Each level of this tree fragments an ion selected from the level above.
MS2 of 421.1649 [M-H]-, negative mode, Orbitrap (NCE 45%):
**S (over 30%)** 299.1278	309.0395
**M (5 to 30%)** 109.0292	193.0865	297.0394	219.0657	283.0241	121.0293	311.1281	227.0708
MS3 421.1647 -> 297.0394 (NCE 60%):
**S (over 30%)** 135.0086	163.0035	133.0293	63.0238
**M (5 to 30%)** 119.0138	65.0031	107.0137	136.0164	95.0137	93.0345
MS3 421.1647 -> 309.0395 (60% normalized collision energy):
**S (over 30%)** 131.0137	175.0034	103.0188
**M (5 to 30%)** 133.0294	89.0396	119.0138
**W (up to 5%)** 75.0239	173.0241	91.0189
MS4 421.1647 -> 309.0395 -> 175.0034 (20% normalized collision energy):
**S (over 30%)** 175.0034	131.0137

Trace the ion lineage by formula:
C25H25O6- -(C9H16)-> C16H9O6-
C25H25O6- -(C8H16)-> C17H9O6-
- Deduce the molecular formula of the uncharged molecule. C25H26O6
- Identify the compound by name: Mulberrin
- What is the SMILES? CC(C)=CCc1c(-c2ccc(O)cc2O)oc2c(CC=C(C)C)c(O)cc(O)c2c1=O
